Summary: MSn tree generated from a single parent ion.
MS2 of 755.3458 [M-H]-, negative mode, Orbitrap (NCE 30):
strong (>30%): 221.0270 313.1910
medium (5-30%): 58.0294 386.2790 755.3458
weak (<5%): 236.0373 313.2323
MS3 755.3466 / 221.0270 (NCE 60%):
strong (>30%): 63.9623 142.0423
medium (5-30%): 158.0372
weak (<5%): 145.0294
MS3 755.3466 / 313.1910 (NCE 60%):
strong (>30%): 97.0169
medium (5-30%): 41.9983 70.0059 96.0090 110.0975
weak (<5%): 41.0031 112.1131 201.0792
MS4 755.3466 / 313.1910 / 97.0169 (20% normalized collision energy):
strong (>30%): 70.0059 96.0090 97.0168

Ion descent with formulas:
C42H51N4O7S-, minus C31H42N4O4 gives C11H9O3S-
Question: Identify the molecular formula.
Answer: C42H52N4O7S
Question: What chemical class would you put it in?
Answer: Peptidomimetics / Hybrid peptides
Question: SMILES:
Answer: c1cc2cc(S(=O)(=O)NC(CC(=O)NC(Cc3ccc(CN4C(C)CCCC4C)cc3)C(=O)N(C)C(C)C)c3ccc4c(c3)OCO4)ccc2cc1OC
